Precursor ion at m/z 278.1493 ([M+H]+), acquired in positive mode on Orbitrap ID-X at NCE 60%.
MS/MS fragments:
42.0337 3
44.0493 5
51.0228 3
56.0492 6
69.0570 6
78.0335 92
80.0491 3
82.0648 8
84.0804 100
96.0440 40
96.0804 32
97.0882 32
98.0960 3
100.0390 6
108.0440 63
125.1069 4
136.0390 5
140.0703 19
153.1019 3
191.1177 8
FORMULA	C14H19N3O3
RDBE	7
SMILES	CNC(=O)C1CCCCN1C(=O)COc1cccnc1
